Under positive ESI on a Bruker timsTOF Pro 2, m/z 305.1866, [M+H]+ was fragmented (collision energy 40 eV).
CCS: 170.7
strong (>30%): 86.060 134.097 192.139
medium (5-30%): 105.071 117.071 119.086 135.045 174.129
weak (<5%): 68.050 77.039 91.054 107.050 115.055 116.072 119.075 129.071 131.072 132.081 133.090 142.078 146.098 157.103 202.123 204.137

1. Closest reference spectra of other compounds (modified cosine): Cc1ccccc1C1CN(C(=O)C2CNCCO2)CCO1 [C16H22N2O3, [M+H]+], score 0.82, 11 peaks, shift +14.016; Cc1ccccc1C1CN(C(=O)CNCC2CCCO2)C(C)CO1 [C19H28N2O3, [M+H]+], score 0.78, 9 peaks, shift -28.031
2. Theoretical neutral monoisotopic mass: 304.1787
3. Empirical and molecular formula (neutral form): C17H24N2O3
4. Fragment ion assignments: 192.139 C12H18NO+, 135.045 C8H7O2+, 134.097 C9H12N+, 117.071 C9H9+, 86.060 C4H8NO+
5. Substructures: amide, secondary amine, benzene ring, morpholine
6. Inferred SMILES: Cc1ccccc1C1CN(C(=O)C2CNCCO2)C(C)CO1
